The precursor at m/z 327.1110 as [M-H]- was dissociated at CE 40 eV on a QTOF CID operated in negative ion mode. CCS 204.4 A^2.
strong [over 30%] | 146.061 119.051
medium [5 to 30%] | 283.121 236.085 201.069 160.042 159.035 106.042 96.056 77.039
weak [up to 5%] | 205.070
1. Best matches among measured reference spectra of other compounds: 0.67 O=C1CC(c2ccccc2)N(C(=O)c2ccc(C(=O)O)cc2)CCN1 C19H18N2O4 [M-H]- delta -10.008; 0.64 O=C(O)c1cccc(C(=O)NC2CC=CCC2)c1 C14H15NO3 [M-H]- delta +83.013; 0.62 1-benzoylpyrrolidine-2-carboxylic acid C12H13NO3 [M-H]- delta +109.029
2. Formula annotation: C16H16N4O4
3. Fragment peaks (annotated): 283.121 C15H15N4O2-; 96.056 C4H6N3-; 77.039 C6H5-
4. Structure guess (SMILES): Cn1cc(N2CCC(NC(=O)c3ccc(C(=O)O)cc3)C2=O)cn1
